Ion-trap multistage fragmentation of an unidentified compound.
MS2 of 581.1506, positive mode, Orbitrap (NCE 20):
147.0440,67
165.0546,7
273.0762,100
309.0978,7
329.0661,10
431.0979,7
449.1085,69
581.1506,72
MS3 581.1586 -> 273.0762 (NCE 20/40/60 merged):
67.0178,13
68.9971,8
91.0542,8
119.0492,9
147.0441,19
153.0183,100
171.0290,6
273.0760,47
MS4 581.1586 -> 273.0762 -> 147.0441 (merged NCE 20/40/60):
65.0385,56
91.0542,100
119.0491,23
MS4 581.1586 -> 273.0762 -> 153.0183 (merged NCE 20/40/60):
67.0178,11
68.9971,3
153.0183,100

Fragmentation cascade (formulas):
C26H29O15+ -(C11H16O10)-> C15H13O5+ -(C6H6O3)-> C9H7O2+
C26H29O15+ -(C11H16O10)-> C15H13O5+ -(C8H8O)-> C7H5O4+
ADDUCT	[M+H]+
FORMULA	C26H28O15
CLASS	Flavonoid glycosides
SMILES	O=c1cc(-c2ccc(O)c(O)c2)oc2c(C3OC(CO)C(O)C(O)C3OC3OCC(O)C(O)C3O)c(O)cc(O)c12
NAME	2''-O-beta-D-Xylopyranosylorientin
